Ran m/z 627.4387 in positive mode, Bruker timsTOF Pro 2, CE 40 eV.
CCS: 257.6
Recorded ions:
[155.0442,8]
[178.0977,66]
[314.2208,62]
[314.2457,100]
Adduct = [2M+H]+
Formula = C19H27N3O
Groups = aniline nitrogen; urea; benzene ring
Smiles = NC(=O)N1CCc2ccc(NC3CCC4(CCCC4)CC3)cc21
